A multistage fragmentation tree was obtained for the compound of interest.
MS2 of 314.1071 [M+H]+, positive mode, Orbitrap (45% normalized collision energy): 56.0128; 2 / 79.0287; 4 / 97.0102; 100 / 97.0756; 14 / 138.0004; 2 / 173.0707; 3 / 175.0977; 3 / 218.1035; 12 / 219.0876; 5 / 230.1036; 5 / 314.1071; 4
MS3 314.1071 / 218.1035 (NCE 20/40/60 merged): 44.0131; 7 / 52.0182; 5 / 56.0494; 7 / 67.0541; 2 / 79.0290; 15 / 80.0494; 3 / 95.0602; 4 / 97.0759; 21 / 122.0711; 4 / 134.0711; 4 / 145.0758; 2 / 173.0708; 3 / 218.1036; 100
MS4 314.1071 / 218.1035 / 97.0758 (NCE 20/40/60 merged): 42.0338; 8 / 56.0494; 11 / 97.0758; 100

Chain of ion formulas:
C15H16N5OS+, minus C5H4S gives C10H12N5O+, minus C5H3N3O gives C5H9N2+
- What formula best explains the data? C15H15N5OS
- SMILES: Cc1cc(C)n(-c2ccc(C(=O)NCc3cccs3)nn2)n1
